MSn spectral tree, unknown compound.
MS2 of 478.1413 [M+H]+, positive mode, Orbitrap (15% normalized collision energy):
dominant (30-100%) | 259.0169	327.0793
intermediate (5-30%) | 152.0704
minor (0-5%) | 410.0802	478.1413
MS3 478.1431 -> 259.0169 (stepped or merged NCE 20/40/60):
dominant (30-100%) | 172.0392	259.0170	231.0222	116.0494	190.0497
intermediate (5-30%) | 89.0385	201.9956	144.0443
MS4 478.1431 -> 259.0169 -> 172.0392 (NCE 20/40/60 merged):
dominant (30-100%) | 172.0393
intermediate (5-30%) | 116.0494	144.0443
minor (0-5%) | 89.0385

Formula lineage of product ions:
C25H24N3O5S+ -(C13H17NO2)-> C12H7N2O3S+ -(C2HNOS)-> C10H6NO2+
Top-ranked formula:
C25H23N3O5S
Best-matching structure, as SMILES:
COC(=O)c1ccccc1NC(=O)CSc1nc2c(oc3ccccc32)c(=O)n1C1CCCC1
